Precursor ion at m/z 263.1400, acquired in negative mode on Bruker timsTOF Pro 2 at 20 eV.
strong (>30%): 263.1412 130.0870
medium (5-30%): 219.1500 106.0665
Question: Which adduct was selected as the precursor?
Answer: [M-H]-
Question: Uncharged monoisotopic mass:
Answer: 264.1474
Question: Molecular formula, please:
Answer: C14H20N2O3
Question: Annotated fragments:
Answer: 219.1500 C13H19N2O-; 130.0870 C6H12NO2-; 106.0665 C7H8N-
Question: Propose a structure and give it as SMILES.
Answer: CCC(C)C(NC(=O)C(C)c1cccnc1)C(=O)O
